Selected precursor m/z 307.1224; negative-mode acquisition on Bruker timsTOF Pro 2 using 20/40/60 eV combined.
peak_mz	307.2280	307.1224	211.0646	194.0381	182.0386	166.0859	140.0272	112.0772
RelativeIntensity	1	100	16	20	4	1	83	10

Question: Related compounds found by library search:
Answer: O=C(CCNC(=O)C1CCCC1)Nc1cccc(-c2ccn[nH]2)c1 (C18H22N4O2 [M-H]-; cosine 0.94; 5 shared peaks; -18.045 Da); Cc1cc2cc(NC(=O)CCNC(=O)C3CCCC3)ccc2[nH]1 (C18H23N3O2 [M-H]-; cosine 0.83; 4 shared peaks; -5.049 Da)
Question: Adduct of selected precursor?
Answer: [M-H]-
Question: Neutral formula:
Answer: C16H21ClN2O2
Question: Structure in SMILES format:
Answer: Cc1ccc(NC(=O)CCNC(=O)C2CCCC2)cc1Cl
